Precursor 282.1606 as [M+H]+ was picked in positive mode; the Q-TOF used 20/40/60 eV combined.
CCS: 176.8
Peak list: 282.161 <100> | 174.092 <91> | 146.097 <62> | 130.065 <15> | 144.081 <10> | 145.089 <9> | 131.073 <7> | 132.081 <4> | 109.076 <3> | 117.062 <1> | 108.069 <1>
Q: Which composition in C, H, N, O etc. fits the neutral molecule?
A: C17H19N3O
Q: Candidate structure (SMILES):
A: c1(C)ccc(NCc2ccc3c(c2)CCC(=O)N3C)cn1
Q: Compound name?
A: 1-methyl-6-{[(6-methylpyridin-3-yl)amino]methyl}-1,2,3,4-tetrahydroquinolin-2-one
